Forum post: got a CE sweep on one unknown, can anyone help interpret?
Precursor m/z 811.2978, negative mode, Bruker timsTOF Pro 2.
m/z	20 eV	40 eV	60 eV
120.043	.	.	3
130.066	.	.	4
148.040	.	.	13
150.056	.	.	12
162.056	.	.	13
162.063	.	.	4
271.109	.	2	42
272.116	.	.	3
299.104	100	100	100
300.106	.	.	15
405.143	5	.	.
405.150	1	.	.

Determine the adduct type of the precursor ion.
[2M-H]-
Elemental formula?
C23H22N2O5
Annotation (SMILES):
CC1Oc2ccccc2N(CC(=O)N(Cc2ccc(O)cc2)Cc2ccco2)C1=O
